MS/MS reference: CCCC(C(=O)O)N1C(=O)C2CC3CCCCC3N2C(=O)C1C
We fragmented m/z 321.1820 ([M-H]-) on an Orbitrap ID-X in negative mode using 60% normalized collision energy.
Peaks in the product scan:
strong (>30%): 206.1175 [C12H16NO2-]
medium (5-30%): 68.0500 [C4H6N-] 124.0397 [C6H6NO2-] 221.1285 [C12H17N2O2-]
weak (<5%): 41.9980 [CNO-] 52.0187 [C3H2N-] 98.0242 [C4H4NO2-] 178.1228 [C11H16NO-] 192.1014 [C11H14NO2-] 221.1653 [C13H21N2O-]
